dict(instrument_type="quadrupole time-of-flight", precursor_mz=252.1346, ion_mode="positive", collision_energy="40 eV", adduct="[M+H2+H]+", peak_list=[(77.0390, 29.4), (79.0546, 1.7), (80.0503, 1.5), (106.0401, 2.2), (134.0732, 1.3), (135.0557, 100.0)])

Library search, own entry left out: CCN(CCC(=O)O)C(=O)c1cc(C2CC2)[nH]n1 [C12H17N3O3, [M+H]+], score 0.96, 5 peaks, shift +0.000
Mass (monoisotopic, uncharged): 249.1113
What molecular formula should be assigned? C12H15N3O3
Molecular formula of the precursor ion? C12H18N3O3+
Top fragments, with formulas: 135.0557 C7H7N2O+
Annotated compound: N-(4-methoxypyridin-3-yl)-2-(2-oxopyrrolidin-1-yl)acetamide
Any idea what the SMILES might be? C1(=O)CCCN1CC(=O)Nc1cnccc1OC
